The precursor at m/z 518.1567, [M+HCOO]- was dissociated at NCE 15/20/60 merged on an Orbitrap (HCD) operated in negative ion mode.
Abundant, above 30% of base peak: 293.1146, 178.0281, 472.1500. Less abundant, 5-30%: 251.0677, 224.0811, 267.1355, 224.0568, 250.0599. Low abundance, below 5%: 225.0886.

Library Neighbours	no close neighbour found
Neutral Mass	473.1587
Candidate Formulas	C24H25F2N3O3S (+0.1 ppm), C22H19F4N7O (-0.5 ppm), C18H27N5O8S (+1.0 ppm), C26H29ClFNO2S (-1.4 ppm), C11H30ClF2N9O3S2 (+3.2 ppm); 138 CHNOPSFCl formulas within 5 ppm
Formula	C22H19F4N7O
Precursor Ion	C23H20F4N7O3-
Smiles	CC(C)n1nc(-c2ccc(NC(=O)Nc3cc(C(F)(F)F)ccc3F)cc2)c2c(N)ncnc21
Name	AD80
